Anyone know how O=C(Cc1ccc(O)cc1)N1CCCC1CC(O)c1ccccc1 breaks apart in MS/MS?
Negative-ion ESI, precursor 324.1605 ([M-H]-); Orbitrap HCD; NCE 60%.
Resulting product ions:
133.0298; 100 <C8H5O2->
123.0454; 60 <C7H7O2->
120.0458; 42 <C7H6NO->
112.0770; 58 <C6H10NO->
43.0187; 45 <C2H3O->
41.0031; 33 <C2HO->
